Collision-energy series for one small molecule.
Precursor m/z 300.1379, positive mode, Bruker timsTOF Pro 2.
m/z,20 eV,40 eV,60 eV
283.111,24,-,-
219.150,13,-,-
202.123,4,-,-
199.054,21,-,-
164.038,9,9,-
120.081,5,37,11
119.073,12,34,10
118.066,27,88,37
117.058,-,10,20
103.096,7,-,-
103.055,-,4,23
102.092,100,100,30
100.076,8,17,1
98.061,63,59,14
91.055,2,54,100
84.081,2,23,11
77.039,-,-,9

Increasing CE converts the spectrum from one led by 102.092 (C5H12NO+) to one led by 91.055 (C7H7+).
- Determine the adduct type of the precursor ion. [M+H]+
- Based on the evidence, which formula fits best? C13H21N3O3S
- Connectivity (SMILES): c1ccc(C(N)CNS(=O)(=O)N2CCOC(C)C2)cc1
